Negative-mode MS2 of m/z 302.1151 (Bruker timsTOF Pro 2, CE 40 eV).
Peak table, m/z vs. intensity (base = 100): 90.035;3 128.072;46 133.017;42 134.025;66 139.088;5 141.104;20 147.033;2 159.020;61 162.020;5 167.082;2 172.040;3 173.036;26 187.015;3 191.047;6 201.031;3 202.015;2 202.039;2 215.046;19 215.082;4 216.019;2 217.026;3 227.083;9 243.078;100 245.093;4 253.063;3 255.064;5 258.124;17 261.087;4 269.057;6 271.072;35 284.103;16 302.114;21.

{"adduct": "[M-H]-", "neutral_mass": "303.1219", "precursor_ion": "C15H16N3O4-", "fragments": "271.072 C14H11N2O4-, 243.078 C13H11N2O3-, 159.020 C8H3N2O2-, 134.025 C7H4NO2-, 133.017 C7H3NO2-", "neutral_losses": "CH5N (methylamine) to 271.072", "formula": "C15H17N3O4", "rdbe": "9", "groups": "amide, benzene ring, piperidine", "smiles": "CNC(=O)C1CCCCN1C(=O)c1ccc2oc(=O)[nH]c2c1"}
